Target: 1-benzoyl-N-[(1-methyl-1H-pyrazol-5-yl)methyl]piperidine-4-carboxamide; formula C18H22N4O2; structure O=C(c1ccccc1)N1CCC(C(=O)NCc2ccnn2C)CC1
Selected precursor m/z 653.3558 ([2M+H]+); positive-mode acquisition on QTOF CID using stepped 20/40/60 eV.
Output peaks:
327.182  100 (C18H23N4O2+), 105.035  13 (C7H5O+), 95.061  5 (C5H7N2+), 216.103  5 (C13H14NO2+), 188.107  3 (C12H14NO+)
Collision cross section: 248.3
